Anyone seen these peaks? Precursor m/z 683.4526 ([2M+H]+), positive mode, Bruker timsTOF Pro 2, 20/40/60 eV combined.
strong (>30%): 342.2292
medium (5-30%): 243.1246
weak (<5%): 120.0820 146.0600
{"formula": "C19H27N5O", "precursor_ion": "C38H55N10O2+", "fragments": "342.2292 C19H28N5O+, 243.1246 C13H15N4O+, 120.0820 C8H10N+", "smiles": "CC1CCCN(Cc2ccc(CNC(=O)Nc3cnn(C)c3)cc2)C1", "name": "3-(1-methyl-1H-pyrazol-4-yl)-1-({4-[(3-methylpiperidin-1-yl)methyl]phenyl}methyl)urea"}
